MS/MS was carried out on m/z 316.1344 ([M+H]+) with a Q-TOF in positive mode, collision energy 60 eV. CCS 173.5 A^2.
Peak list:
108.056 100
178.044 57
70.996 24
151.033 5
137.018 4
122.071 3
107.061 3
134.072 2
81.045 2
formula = C14H17N7S
name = 5-[(2S)-1-{[2-(1-methyl-1H-pyrazol-3-yl)-1,3-thiazol-4-yl]methyl}pyrrolidin-2-yl]-1H-1,2,4-triazole
smiles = Cn1ccc(-c2nc(CN3CCCC3c3ncn[nH]3)cs2)n1
